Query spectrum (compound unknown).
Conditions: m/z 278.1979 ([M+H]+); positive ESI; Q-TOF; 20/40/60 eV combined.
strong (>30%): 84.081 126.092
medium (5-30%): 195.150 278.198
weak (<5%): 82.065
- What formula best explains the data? C14H23N5O
- Identify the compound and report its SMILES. CC(=O)N(CC1CCCN1Cc1ncnn1C)C1CC1
